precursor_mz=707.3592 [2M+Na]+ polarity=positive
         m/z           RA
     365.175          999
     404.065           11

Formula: C19H23FN4O
Major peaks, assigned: 365.175 C19H23FN4NaO+
Instrument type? Bruker timsTOF Pro 2
Energy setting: stepped 20/40/60 eV
CCS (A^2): 256.2
